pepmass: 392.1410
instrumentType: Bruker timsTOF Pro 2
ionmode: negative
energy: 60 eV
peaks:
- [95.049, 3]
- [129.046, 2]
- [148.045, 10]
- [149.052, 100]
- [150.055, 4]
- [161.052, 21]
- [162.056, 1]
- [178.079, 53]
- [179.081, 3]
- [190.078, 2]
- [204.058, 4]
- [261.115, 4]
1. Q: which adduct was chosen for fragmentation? [M+Cl]-
2. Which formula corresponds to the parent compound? C17H20FN7O
3. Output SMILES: Cc1nnc2n1CC(C(=O)NCCc1nc3cc(F)ccc3[nH]1)N(C)C2
